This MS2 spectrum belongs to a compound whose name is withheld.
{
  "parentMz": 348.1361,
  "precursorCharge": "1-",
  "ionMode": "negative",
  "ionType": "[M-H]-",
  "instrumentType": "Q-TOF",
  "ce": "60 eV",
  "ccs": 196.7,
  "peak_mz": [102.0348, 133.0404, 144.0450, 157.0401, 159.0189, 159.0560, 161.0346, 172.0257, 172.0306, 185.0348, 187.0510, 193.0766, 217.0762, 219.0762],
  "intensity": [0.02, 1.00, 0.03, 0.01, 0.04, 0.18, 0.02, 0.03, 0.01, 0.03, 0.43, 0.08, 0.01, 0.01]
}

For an [M-H]- ion, the uncharged species has mass 348.1361 + 1.0073 = 349.1434 Da.
Within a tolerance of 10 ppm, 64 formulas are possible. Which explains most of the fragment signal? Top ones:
C13H19N9OS +0.1 ppm, 97%
C17H20FN3O4 -1.2 ppm, 98%
C20H19N3O3 +2.1 ppm, 98%
C15H20ClN7O +4.6 ppm, 99%
C14H20N7O2P +5.1 ppm, 99%
Coverage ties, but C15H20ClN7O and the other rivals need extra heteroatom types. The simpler C20H19N3O3 is right (+2.1 ppm; RDBE 13).
How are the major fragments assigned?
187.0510 C10H7N2O2-, loss of C10H11NO
159.0560 C9H7N2O-, loss of C11H11NO2
159.0189 C8H3N2O2-, loss of C12H15NO
133.0404 C7H5N2O-, loss of C13H13NO2
The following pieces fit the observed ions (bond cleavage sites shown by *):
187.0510 *C(=O)Nc1cccc(NC(=O)C(*)C)c1
159.0560 *Nc1cccc(NC(=O)C(*)C)c1
159.0189 *C(=O)Nc1cccc(NC(*)=O)c1
Result: N-[3-(2-methoxypropanamido)phenyl]quinoline-2-carboxamide | C20H19N3O3 | COC(C)C(=O)Nc1cccc(NC(=O)c2ccc3ccccc3n2)c1
